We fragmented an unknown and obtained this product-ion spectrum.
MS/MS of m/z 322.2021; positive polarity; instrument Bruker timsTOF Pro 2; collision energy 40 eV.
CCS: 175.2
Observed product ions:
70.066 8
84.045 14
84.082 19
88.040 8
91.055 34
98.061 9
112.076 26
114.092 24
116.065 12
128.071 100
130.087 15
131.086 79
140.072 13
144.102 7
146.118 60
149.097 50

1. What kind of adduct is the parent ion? [M+H]+
2. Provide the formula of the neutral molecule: C18H27NO4
3. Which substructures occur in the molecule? amide; alcohol; methoxy; benzene ring; morpholine
4. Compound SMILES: COCC1CN(C(=O)C(C)(O)C(C)c2ccccc2)CC(C)O1
